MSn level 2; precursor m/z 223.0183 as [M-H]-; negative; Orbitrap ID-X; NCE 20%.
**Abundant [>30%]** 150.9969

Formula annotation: C9H8N2O3S
Structure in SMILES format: O=C(O)CCn1cnc2ccsc2c1=O
